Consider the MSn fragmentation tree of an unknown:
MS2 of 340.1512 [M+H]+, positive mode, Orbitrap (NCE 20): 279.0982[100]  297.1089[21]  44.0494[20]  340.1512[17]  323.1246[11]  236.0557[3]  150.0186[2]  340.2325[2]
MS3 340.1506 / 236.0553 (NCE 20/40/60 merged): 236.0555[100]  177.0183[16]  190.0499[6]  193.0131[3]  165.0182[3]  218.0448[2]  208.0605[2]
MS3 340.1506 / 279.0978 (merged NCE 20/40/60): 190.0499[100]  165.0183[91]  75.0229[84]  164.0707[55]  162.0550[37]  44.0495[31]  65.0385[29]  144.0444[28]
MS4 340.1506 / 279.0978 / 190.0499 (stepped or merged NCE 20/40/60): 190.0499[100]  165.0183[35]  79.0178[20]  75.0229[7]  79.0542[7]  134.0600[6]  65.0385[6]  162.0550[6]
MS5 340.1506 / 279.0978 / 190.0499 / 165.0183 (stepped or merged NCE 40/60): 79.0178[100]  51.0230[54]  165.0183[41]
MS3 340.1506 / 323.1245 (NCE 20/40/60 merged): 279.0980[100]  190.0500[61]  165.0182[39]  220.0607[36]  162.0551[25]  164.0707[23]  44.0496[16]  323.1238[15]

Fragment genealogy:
C15H22N3O6+, minus C2H7NO gives C13H15N2O5+, minus C3H7NO2 gives C10H8NO3+
C15H22N3O6+, minus H3N gives C15H19N2O6+
Formula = C15H21N3O6
Class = Benzoic acids and derivatives
Smiles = O=C(NCCO)c1cc(C(=O)NCCO)cc(C(=O)NCCO)c1
Name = LM 22A4
